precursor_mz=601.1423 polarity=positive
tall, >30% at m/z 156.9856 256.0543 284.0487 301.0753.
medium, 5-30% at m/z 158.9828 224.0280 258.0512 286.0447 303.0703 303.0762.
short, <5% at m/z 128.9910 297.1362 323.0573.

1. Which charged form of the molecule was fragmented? [2M+H]+
2. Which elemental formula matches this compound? C13H14ClFN2O3
3. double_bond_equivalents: 7
4. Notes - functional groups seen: amide; methoxy; benzene ring; pyrrolidine; aryl fluoride; aryl chloride
5. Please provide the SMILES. COC1CC(C(N)=O)N(C(=O)c2cc(F)cc(Cl)c2)C1
6. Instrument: Bruker timsTOF Pro 2
7. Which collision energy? 20/40/60 eV combined
8. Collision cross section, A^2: 227.9
